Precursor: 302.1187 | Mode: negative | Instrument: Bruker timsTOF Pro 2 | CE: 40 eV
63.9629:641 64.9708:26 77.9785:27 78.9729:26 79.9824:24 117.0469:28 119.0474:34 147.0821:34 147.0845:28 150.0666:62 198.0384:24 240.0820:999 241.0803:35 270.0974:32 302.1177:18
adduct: [M-H]-
formula: C12H21N3O4S
fragments: 240.0820 C10H14N3O2S-, 150.0666 C7H8N3O-, 63.9629 O2S-
smiles: O(C)CCS(=O)(=O)NC1CCCOC1c1cnn(C)c1
